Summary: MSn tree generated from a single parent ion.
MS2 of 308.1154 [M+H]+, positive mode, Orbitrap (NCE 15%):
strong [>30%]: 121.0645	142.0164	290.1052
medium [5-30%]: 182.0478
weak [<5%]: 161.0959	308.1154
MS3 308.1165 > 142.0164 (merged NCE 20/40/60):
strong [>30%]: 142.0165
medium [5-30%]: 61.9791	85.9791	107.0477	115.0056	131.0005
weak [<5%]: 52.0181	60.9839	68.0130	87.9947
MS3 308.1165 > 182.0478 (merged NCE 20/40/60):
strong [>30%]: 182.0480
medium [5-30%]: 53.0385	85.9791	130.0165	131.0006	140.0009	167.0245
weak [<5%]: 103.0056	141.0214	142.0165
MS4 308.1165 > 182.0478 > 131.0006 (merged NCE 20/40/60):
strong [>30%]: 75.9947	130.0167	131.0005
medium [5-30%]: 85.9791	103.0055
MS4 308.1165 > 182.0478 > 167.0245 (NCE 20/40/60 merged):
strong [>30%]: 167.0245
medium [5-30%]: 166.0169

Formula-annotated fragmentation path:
C15H19ClN3O2+ -(C10H14O2)-> C5H5ClN3+
C15H19ClN3O2+ -(C7H10O2)-> C8H9ClN3+ -(CH3)-> C7H6ClN3+
Which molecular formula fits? C15H18ClN3O2
Annotated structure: COc1ccc(CC(C)(O)CNc2ncc(Cl)cn2)cc1
